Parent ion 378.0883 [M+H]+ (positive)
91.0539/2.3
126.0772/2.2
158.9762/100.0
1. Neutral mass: 377.0810
2. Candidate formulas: C17H17Cl2N5O (0.0 ppm), C11H14F2N7O4P (-0.7 ppm), C14H17ClF5NO3 (-1.8 ppm), C11H20FNO10S (+4.8 ppm); 76 CHNOPSFCl formulas within 5 ppm
3. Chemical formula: C17H17Cl2N5O
4. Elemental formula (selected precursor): C17H18Cl2N5O+
5. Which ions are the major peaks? 158.9762 C7H5Cl2+
6. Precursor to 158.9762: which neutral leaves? C10H13N5O
7. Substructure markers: 91.0539 = benzyl/tropylium
8. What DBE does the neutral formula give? 11
9. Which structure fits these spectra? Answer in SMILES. CCn1nnc(NCc2ccccc2OCc2ccc(Cl)cc2Cl)n1
10. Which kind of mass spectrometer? Orbitrap ID-X
11. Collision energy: NCE 60%
